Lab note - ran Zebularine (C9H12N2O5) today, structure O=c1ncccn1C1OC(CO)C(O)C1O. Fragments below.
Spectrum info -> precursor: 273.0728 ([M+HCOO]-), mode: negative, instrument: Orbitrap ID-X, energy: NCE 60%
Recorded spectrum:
[44.998, 100] [95.025, 56]
